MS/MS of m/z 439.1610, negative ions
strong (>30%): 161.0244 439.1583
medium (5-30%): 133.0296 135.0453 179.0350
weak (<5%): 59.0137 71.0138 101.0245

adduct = [M-H]-
neutral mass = 440.1682
formula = C21H28O10
instrument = Orbitrap ID-X
collision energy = stepped or merged NCE 20/45/60
